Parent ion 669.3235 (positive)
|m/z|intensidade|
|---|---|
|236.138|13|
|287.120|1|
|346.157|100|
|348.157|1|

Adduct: [2M+Na]+
Formula: C16H25N3O2S
Smiles: CC(c1cccs1)N(C)C(=O)CN(CC(N)=O)C1CCCC1
Instrument: Bruker timsTOF Pro 2
Collision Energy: 60 eV
Ccs: 250.9
